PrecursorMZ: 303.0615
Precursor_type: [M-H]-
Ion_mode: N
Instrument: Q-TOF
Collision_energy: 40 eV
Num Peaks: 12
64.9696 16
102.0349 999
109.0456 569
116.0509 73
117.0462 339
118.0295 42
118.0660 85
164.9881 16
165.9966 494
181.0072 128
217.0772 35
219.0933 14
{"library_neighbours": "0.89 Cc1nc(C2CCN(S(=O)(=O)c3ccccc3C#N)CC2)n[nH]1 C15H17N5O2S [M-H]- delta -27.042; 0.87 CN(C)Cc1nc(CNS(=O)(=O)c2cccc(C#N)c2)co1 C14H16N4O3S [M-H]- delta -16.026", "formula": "C15H13FN2O2S", "precursor_ion": "C15H12FN2O2S-", "fragments": "181.0072 C7H5N2O2S-; 165.9966 C7H4NO2S-; 118.0660 C8H8N-; 109.0456 C7H6F-; 102.0349 C7H4N-", "smiles": "c1cccc(CCNS(=O)(=O)c2cccc(C#N)c2)c1F"}
